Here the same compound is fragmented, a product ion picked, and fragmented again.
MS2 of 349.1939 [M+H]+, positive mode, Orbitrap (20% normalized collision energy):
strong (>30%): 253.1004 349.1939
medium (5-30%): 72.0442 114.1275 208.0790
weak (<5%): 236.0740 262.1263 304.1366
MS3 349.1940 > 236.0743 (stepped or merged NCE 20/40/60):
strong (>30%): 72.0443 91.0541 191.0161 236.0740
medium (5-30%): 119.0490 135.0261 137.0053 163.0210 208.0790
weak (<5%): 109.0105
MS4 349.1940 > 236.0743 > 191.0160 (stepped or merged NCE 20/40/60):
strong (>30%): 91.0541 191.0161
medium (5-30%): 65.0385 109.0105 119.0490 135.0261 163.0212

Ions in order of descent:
C19H29N2O2S+ -(C7H15N)-> C12H14NO2S+ -(C2H7N)-> C10H7O2S+
FORMULA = C19H28N2O2S
SMILES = c1c(C(=O)N(C)C)sc2c1CC(C(=O)NC1CCCCCC1)CC2
NAME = N5-CYCLOHEPTYL-N2,N2-DIMETHYL-4,5,6,7-TETRAHYDRO-1-BENZOTHIOPHENE-2,5-DICARBOXAMIDE
